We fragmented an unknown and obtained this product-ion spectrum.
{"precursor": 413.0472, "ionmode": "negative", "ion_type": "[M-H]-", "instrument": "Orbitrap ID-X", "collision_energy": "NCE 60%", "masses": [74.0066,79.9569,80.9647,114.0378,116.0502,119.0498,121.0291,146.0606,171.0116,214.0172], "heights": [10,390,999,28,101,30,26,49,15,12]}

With [M-H]- as the ion type, we get M = 413.0472 + 1.0073 = 414.0545.
Candidate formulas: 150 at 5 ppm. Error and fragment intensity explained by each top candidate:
C9H12F6N6O4S 0.0 ppm, 100%
C13H16F2N2O9S 0.0 ppm, 100%
C16H18N2O7S2 -2.6 ppm, 100%
Coverage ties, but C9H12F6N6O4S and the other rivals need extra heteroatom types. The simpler C16H18N2O7S2 is right (-2.6 ppm; RDBE 9).
Top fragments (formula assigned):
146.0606 C9H8NO-, loss of C7H9NO6S2
119.0498 C8H7O-, loss of C8H10N2O6S2
116.0502 C8H6N-, loss of C8H11NO7S2
80.9647 HO3S-, loss of C16H16N2O4S
79.9569 O3S-, loss of C16H17N2O4S; SO3 radical anion
Likely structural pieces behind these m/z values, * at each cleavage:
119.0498 *C(=O)C(*)c1ccccc1
80.9647 *S(=O)(=O)O
79.9569 *S(=O)(=O)O
Best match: Sulbenicillin (C16H18N2O7S2), SMILES O=C(NC1C(=O)N2C1SC(C)(C)C2C(=O)O)C(c1ccccc1)S(=O)(=O)O
